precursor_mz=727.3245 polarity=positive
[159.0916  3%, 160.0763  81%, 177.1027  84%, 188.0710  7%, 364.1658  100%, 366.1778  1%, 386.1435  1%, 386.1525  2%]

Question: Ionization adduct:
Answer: [2M+H]+
Question: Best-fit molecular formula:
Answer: C21H21N3O3
Question: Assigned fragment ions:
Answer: 364.1658 C21H22N3O3+; 188.0710 C11H10NO2+; 177.1027 C10H13N2O+; 160.0763 C10H10NO+; 159.0916 C10H11N2+
Question: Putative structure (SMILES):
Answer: COc1ccc2[nH]cc(CC(=O)Nc3ccccc3N3CCCC3=O)c2c1
Question: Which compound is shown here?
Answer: 2-(5-methoxy-1H-indol-3-yl)-N-[2-(2-oxopyrrolidin-1-yl)phenyl]acetamide
Question: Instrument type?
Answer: Bruker timsTOF Pro 2
Question: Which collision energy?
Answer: stepped 20/40/60 eV
Question: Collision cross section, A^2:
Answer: 255.8
